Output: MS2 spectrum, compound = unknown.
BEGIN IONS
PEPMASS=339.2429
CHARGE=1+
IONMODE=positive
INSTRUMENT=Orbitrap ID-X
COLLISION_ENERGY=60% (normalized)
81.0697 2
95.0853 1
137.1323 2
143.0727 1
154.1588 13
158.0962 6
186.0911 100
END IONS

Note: [M+H]+ assumed; M = 339.2429 - 1.0073 = 338.2356 Da.
Note: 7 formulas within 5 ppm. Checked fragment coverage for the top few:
C22H30N2O -0.6 ppm, 100%
C14H32ClFN6 -1.4 ppm, 90%
C15H27FN8 +4.0 ppm, 20%
In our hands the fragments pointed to C22H30N2O: -0.6 ppm, RDBE 9.
Peak-by-peak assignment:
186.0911 C12H12NO+, loss of C10H19N
158.0962 C11H12N+, loss of C11H19NO
154.1588 C10H20N+, loss of C12H11NO
Cleavage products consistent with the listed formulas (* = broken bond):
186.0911 *Cc1c(C)[nH]c2c(C)cccc2c1=O
154.1588 *N1CC2(C)CC1CC(C)(C)C2
What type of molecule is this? Quinolines and derivatives
Name: 2,8-dimethyl-3-[(1,3,3-trimethyl-6-azabicyclo[3.2.1]oct-6-yl)methyl]-4-quinolinol; Formula: C22H30N2O; SMILES: Cc1[nH]c2c(C)cccc2c(=O)c1CN1CC2(C)CC1CC(C)(C)C2
Closely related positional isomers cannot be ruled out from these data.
